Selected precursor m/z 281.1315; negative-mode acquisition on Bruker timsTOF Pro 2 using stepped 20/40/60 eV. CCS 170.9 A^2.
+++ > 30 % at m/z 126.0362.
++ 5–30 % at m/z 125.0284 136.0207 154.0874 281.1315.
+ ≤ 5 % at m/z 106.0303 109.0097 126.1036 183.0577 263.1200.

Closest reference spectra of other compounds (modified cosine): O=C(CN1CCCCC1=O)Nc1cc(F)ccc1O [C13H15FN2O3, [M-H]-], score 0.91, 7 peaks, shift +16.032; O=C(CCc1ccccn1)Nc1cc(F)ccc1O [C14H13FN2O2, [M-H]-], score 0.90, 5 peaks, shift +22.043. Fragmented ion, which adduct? [M-H]-. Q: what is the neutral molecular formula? C14H19FN2O3. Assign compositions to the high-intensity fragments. 183.0577 C8H8FN2O2-, 154.0874 C8H12NO2-, 136.0207 C7H3FNO-, 126.0362 C6H5FNO-, 125.0284 C6H4FNO-. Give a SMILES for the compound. CC(C)CCC(=O)NCC(=O)Nc1cc(F)ccc1O.
